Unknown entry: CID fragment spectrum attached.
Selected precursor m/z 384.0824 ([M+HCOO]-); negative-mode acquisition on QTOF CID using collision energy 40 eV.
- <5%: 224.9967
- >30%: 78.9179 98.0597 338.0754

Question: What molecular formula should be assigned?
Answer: C16H22BrNO2
Question: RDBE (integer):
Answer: 6
Question: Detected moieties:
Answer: amide, alcohol, benzene ring, aryl bromide
Question: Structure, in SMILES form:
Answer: Cc1c(Br)cccc1CC(CO)CNC(=O)CC1CC1
